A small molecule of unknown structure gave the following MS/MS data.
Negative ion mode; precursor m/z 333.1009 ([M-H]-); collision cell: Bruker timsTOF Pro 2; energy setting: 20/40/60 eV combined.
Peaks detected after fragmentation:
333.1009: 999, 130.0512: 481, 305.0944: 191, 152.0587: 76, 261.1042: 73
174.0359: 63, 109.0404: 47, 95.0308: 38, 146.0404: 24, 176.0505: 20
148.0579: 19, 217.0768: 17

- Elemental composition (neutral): C15H15FN4O4
- Elucidated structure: O=C(O)C1CN(C(=O)c2cn(Cc3cccc(F)c3)nn2)CCO1
